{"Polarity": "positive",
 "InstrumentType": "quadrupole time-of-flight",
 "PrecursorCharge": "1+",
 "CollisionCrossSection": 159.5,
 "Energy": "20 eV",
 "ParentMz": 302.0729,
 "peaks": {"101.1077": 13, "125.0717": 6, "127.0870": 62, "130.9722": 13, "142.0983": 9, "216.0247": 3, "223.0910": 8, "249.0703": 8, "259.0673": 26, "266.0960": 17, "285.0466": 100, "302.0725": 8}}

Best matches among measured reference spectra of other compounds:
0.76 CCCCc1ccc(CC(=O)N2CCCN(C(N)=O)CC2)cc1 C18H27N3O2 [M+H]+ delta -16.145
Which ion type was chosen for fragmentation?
[M+H]+
Calc. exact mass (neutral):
301.0652
Which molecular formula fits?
C12H16ClN3O2S
Q: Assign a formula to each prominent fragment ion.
285.0466 C12H14ClN2O2S+, 266.0960 C12H16N3O2S+, 259.0673 C11H16ClN2OS+, 249.0703 C12H13N2O2S+, 142.0983 C6H12N3O+, 130.9722 C5H4ClS+, 127.0870 C6H11N2O+, 101.1077 C5H13N2+
Functional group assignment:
amide; urea; thiophene; aryl chloride
Structure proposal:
C(N)(=O)N1CCCN(C(=O)Cc2ccc(Cl)s2)CC1
